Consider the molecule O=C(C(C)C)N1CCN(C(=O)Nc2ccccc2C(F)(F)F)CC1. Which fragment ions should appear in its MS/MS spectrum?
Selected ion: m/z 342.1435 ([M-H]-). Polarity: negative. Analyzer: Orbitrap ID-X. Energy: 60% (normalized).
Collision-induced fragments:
dominant, above 30% of base peak: 86.0606 [C4H8NO-] | intermediate, 5-30%: 41.9981 [CNO-] 100.0763 [C5H10NO-] 155.1182 | minor, below 5%: 186.0163
